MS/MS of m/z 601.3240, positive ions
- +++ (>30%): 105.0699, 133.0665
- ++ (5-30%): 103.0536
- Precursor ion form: [2M+H]+
- Empirical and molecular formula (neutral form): C16H20N4O2
- Peak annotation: 133.0665 C9H9O+; 105.0699 C8H9+; 103.0536 C8H7+
- Compound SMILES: Cc1cccc(C(=O)N2CCC(c3nc(=O)[nH][nH]3)CC2)c1C
- Instrument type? Bruker timsTOF Pro 2
- Collision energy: 60 eV
- Collision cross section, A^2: 228.9
